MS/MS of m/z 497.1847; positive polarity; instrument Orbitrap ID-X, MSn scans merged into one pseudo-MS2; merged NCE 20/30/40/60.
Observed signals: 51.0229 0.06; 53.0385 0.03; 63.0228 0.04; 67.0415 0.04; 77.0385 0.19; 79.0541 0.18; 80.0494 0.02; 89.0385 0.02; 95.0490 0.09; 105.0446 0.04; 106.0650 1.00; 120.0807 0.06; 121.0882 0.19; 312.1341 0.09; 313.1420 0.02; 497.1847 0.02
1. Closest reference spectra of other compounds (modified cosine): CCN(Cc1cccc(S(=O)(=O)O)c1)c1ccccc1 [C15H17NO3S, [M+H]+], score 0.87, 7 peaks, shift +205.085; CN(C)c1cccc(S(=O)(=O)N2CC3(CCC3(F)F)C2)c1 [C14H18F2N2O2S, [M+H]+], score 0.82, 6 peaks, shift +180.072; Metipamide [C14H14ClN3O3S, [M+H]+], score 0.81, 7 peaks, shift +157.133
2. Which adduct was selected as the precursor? [M+H]+
3. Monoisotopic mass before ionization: 496.1780
4. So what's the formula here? C25H28N4O5S
5. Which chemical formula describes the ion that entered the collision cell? C25H29N4O5S+
6. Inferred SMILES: CCCc1nn2c(c1-c1ccc(OC)c(S(=O)(=O)Nc3ccc(CC)cc3)c1)NC(=O)CCC2=O
